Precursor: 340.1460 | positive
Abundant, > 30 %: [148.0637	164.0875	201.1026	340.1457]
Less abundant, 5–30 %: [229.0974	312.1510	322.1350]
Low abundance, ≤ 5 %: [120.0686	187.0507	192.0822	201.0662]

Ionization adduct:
[M+H]+
Write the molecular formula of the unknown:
C19H18FN3O2
Identify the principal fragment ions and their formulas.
322.1350 C19H17FN3O+; 312.1510 C18H19FN3O+; 229.0974 C13H13N2O2+; 201.1026 C12H13N2O+; 164.0875 C10H11FN+
Report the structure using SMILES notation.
O=C1Cc2cc(NC3CCCN(c4cccc(F)c4)C3=O)ccc2N1
Instrument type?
Bruker timsTOF Pro 2
CE:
20 eV
Collision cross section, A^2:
187.8
